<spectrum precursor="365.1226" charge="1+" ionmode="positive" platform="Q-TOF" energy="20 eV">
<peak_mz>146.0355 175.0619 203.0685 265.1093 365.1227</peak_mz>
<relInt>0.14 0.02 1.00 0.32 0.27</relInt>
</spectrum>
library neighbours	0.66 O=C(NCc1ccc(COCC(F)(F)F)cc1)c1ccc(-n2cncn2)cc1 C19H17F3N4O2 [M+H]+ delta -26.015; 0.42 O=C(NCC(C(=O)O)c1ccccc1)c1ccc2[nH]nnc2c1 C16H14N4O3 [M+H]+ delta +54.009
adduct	[M+H]+
candidate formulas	C17H15F3N4O2 (+1.7 ppm), C11H20N6O6S (-3.2 ppm), C10H12F4N10O (+5.9 ppm), C15H25Cl2F3O2 (-8.4 ppm); 116 CHNOPSFCl formulas within 10 ppm
formula	C17H15F3N4O2
fragments	203.0685 C10H10F3O+
smiles	O=C(NCc1ccc(COCC(F)(F)F)cc1)c1ccc2[nH]nnc2c1
